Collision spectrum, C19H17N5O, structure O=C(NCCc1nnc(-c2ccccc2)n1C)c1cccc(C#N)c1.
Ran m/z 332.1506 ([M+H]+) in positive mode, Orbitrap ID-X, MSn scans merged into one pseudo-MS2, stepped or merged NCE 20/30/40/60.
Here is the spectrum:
30-100% at m/z 68.0494 186.1026 [C11H12N3+] 332.1509 [C19H18N5O+].
5-30% at m/z 104.0494 [C7H6N+] 118.0650 [C8H8N+].
0-5% at m/z 42.0339 [C2H4N+] 95.0491 130.0287 [C8H4NO+].
